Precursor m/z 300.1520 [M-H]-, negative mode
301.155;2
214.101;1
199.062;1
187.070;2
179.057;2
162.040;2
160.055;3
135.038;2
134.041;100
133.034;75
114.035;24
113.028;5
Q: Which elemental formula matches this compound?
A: C17H20FN3O
Q: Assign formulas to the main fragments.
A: 134.041 C8H5FN-, 133.034 C8H4FN-, 114.035 C8H4N-
Q: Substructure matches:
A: amide; tertiary amine; benzene ring; indole; piperidine; piperazine; aryl fluoride
Q: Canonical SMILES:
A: O=C(c1cc2c(F)cccc2[nH]1)N1CCN2CCCCC2C1
Q: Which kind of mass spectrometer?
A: Bruker timsTOF Pro 2
Q: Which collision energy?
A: 60 eV
Q: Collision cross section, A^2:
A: 175.2
